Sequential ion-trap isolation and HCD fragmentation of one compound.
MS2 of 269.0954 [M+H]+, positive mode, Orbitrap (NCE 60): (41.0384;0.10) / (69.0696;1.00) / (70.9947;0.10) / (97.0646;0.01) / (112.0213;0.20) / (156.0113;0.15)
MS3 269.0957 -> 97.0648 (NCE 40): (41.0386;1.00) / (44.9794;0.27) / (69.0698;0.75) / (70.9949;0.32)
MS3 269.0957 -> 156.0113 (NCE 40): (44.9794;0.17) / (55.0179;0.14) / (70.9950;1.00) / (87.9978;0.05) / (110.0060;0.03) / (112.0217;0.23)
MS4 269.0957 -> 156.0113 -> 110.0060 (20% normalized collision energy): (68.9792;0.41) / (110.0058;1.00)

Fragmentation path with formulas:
C12H17N2O3S+ -(C6H8N2O2S)-> C6H9O+
C12H17N2O3S+ -(C6H11NO)-> C6H6NO2S+ -(CH2O2)-> C5H4NS+
Formula: C12H16N2O3S. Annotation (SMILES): O=C(O)Cc1csc(CNC(=O)C2CCCC2)n1.
